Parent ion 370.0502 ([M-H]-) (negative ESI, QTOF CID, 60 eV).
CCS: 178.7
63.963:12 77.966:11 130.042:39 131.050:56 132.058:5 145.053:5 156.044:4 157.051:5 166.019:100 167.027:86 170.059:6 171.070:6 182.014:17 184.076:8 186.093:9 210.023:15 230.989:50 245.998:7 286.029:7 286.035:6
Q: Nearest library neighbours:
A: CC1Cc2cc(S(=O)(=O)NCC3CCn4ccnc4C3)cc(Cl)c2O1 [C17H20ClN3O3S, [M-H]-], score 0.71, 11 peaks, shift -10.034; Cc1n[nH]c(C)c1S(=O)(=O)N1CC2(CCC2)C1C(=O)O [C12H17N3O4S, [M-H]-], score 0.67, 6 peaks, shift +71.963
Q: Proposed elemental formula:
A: C14H17ClF3NO3S
Q: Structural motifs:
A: sulfonamide; benzene ring; trifluoromethyl; aryl chloride
Q: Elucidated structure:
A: CCC(CC(F)(F)F)NS(=O)(=O)c1cc(Cl)c2c(c1)CC(C)O2
